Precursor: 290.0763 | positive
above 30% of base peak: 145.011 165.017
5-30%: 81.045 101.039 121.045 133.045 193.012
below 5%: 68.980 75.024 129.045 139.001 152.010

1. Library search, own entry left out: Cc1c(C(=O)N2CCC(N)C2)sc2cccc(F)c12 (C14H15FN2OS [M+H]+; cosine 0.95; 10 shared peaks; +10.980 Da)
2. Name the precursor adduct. [M+H]+
3. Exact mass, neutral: 289.0685
4. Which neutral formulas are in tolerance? C14H12FN3OS (+1.8 ppm), C7H16ClN3O7 (+4.7 ppm), C11H10F3N3O3 (+5.5 ppm), C8H14F3N3O3S (-6.1 ppm), C9H7N9O3 (+6.4 ppm); 45 CHNOPSFCl formulas within 10 ppm
5. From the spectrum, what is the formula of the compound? C14H12FN3OS
6. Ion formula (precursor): C14H13FN3OS+
7. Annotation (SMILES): Cc1c(C(=O)NCc2ncc[nH]2)sc2cccc(F)c12
8. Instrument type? Bruker timsTOF Pro 2
9. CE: 60 eV
10. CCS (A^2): 168.7
